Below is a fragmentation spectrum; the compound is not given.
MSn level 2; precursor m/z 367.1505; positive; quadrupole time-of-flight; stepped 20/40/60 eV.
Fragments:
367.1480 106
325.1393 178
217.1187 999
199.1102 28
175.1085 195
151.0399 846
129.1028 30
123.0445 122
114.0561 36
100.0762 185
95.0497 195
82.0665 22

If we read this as [M+H]+, the neutral should be 367.1505 - 1.0073 = 366.1432 Da.
Taking C17H22N2O7 from the 97 candidates at 10 ppm (+1.4 ppm error, RDBE 8).
Fragment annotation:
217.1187 C9H17N2O4+, loss of C8H6O3
175.1085 C7H15N2O3+, loss of C10H8O4
151.0399 C8H7O3+, loss of C9H16N2O4
100.0762 C5H10NO+, loss of C12H13NO6; methylene-morpholinium
95.0497 C6H7O+, loss of C11H16N2O6
We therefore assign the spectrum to O=C(C)N(CC(=O)O)CC1CN(C(=O)c2cc(OC)ccc2O)CCO1, a compound of formula C17H22N2O7.
